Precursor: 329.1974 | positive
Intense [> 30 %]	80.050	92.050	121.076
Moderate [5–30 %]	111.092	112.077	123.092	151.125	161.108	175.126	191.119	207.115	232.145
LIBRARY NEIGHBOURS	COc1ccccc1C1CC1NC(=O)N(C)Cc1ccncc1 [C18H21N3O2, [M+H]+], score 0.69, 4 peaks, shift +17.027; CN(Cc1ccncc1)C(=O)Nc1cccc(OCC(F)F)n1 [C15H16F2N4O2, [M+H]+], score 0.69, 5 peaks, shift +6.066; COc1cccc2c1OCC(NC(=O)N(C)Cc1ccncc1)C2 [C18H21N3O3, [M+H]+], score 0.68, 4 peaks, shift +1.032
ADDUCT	[M+H]+
FORMULA	C18H24N4O2
SMILES	Cc1nn(C)c(C)c1C1OCCC1C(=O)N(C)Cc1ccncc1
INSTRUMENT	Bruker timsTOF Pro 2
COLLISION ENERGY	40 eV
CCS	170.5
